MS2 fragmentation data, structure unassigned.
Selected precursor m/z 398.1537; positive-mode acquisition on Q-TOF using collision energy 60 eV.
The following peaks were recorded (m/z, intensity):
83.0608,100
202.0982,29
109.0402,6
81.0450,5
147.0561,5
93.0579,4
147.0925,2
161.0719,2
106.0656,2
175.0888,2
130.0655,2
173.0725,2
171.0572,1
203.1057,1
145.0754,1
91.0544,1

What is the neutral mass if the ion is [M+H]+? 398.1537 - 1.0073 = 397.1464 Da.
Accurate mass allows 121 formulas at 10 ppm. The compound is C21H23N3O3S (+1.0 ppm, 12 rings plus double bonds).
Here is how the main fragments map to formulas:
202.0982 C11H12N3O+, loss of C10H12O2S
109.0402 C5H5N2O+, loss of C16H19NO2S
83.0608 C4H7N2+, loss of C17H17NO3S
81.0450 C4H5N2+, loss of C17H19NO3S
Suggested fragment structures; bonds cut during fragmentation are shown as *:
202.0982 *Nc1c(C)n(C)n(-c2ccccc2)c1=O
109.0402 *c1c(C)n(C)n(*)c1=O
It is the C21H23N3O3S compound drawn as Cc1c(NS(=O)(=O)c2ccc3c(c2)CCCC3)c(=O)n(-c2ccccc2)n1C.
